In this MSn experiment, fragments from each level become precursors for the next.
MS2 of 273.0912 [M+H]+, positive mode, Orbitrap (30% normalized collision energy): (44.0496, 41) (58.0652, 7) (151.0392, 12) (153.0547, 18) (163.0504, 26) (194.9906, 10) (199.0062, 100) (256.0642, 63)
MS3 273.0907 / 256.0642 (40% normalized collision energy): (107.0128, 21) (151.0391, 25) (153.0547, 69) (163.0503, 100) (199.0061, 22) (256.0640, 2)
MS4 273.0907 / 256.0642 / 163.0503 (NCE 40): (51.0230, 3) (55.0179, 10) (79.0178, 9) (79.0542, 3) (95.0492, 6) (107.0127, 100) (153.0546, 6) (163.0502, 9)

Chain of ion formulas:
C11H17N2O4S+, minus H3N gives C11H14NO4S+
Formula	C11H16N2O4S
Smiles	CN(CCN)S(=O)(=O)c1ccc2c(c1)OCCO2
